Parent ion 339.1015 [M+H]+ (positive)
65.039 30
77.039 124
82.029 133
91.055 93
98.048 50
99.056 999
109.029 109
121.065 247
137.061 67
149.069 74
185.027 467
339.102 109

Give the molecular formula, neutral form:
C15H18N2O5S
Contained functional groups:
amide, sulfone, benzene ring
What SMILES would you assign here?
c1cc(S(=O)(=O)C(C)C(=O)Nc2cc(C)no2)ccc1OCC
Exam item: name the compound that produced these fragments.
2-(4-ethoxybenzenesulfonyl)-N-(3-methyl-1,2-oxazol-5-yl)propanamide
Instrument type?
Bruker timsTOF Pro 2
Which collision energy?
20/40/60 eV combined
Collision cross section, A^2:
183.3
